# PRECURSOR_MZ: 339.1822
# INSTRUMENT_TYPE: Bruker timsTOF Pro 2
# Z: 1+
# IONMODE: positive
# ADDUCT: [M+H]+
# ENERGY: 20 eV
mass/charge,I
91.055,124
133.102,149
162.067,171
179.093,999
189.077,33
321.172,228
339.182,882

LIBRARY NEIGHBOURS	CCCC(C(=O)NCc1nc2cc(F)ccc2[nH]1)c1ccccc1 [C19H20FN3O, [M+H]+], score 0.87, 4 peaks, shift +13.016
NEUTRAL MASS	338.1743
FORMULA	C19H22N4O2
FRAGMENTS	321.172 C19H21N4O+; 179.093 C8H11N4O+; 162.067 C8H8N3O+; 133.102 C10H13+; 91.055 C7H7+
NEUTRAL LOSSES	H2O (water) to 321.172
SMILES	CCCC(C(=O)NCCc1nnc(-c2ccco2)[nH]1)c1ccccc1
